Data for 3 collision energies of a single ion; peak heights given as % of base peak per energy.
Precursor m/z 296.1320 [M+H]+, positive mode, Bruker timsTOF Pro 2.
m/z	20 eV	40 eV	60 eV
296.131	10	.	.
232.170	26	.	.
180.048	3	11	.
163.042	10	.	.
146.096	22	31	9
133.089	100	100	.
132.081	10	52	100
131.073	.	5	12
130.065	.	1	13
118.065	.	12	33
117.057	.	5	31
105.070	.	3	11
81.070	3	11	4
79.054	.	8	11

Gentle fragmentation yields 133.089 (C9H11N+) as the main ion, while stronger fragmentation makes 132.081 (C9H10N+) the main ion.
Determine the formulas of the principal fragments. 180.048 C9H10NOS+, 163.042 C6H11O3S+, 133.089 C9H11N+, 132.081 C9H10N+, 131.073 C9H9N+, 130.065 C9H8N+, 118.065 C8H8N+, 117.057 C8H7N+
Provide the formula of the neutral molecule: C15H21NO3S
Proposed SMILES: O1CCCC1CCS(=O)(=O)N1CCc2ccc(C)cc21
